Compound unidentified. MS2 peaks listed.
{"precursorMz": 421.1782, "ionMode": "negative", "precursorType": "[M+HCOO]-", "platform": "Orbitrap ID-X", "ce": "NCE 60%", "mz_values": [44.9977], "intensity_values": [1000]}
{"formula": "C20H25FN2O4", "smiles": "O=C(C1CC(=O)N(c2ccc(F)cc2)C1)N1CCOCC2(CCOCC2)C1"}
